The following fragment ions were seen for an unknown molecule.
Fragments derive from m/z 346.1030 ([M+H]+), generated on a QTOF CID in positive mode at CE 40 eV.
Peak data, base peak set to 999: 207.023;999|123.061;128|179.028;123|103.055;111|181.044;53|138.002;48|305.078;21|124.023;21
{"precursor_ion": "C17H17FN3O2S+", "formula": "C17H16FN3O2S", "smiles": "Cc1c(C(=O)NCCc2cccc(F)c2)sc2ncn(C)c(=O)c12"}
